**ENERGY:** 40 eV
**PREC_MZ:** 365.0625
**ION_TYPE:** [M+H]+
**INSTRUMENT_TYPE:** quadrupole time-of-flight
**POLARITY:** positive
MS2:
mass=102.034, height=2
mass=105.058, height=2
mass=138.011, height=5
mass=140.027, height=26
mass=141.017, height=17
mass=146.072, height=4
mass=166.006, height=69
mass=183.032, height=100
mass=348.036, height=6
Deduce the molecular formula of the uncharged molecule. C16H11ClF2N4O2. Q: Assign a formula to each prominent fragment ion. 348.036 C16H9ClF2N3O2+, 183.032 C8H8ClN2O+, 166.006 C8H5ClNO+. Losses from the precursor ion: H3N (ammonia) to 348.036. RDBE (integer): 12. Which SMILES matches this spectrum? o1nc(CNc2ccc(C(N)=O)c(Cl)c2)nc1-c1ccc(F)cc1F.
